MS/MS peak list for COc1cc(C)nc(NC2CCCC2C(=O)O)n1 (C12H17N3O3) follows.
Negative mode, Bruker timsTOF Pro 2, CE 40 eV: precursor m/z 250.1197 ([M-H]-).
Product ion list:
<peaks>
81.045 ... 3%
106.040 ... 42%
123.044 ... 6%
138.067 ... 100%
</peaks>
